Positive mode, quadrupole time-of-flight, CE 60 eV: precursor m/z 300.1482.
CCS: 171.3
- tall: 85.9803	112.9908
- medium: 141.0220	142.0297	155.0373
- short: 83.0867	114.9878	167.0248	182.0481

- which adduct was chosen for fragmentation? [M+H]+
- Formula: C14H22ClN3O2
- Assign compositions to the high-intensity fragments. 155.0373 C7H8ClN2+; 141.0220 C6H6ClN2+; 112.9908 C4H2ClN2+
- Proposed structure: CC(C)c1ncc(Cl)c(C(=O)NC(CO)C(C)(C)C)n1
